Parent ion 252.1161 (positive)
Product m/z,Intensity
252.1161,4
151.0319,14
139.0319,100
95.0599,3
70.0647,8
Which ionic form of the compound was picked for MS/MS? [M+H]+. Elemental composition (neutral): C12H17N3OS. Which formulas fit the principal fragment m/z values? 151.0319 C7H7N2S+, 139.0319 C6H7N2S+, 70.0647 C4H8N+. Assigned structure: n12ccsc1nc(C)c2CNC1CCOCC1. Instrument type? Orbitrap ID-X. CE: 45% (normalized).
